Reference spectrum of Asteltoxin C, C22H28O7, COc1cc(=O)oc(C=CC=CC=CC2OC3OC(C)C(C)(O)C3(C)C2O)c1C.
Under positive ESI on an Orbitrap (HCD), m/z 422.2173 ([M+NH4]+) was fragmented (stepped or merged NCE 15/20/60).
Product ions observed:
405.1915 : 20
317.1387 : 25
299.1282 : 64
277.1076 : 24
259.0965 : 100
231.1017 : 20
139.0389 : 13
83.0488 : 28
